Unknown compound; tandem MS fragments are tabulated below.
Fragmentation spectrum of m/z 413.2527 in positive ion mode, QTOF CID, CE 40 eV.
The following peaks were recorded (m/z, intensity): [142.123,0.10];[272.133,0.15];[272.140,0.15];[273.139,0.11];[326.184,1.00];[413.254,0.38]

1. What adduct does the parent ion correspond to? [M+Na]+
2. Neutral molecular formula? C21H34N4O3
3. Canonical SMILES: Cc1cccc(NC(=O)CN(C)CC(=O)NCC(C)(C)N2CCOCC2)c1C
4. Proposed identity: 2-({[(2,3-dimethylphenyl)carbamoyl]methyl}(methyl)amino)-N-[2-methyl-2-(morpholin-4-yl)propyl]acetamide
